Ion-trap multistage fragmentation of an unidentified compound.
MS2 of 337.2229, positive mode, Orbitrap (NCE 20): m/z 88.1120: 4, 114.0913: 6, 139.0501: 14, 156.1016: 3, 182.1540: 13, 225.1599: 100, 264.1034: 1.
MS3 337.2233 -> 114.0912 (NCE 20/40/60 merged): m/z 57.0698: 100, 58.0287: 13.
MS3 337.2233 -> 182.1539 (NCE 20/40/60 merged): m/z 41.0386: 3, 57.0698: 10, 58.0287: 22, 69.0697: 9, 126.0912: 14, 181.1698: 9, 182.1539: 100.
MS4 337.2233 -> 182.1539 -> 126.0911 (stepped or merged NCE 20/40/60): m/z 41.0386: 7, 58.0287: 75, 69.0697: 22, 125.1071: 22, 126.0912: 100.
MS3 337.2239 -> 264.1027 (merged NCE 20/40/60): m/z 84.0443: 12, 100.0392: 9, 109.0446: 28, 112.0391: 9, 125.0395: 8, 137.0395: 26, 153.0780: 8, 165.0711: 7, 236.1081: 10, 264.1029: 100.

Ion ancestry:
C17H29N4O3+ -(C11H17N3O2)-> C6H12NO+
C17H29N4O3+ -(C6H9N3O2)-> C11H20NO+ -(C4H8)-> C7H12NO+
ADDUCT: [M+H]+
FORMULA: C17H28N4O3
SMILES: CCCCN(C)C(=O)C1CCN(C(=O)c2cn(C)c(=O)n2C)CC1
